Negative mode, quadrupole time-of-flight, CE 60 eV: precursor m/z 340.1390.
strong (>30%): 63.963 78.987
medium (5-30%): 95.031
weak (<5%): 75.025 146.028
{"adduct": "[M-H]-", "neutral_mass": "341.1461", "formula": "C17H24FNO3S", "fragments": "95.031 C6H4F-; 78.987 CH3O2S-; 63.963 O2S-", "rdbe": "6", "smiles": "CC(CS(C)(=O)=O)C(=O)NC(c1ccccc1F)C1CCCC1"}
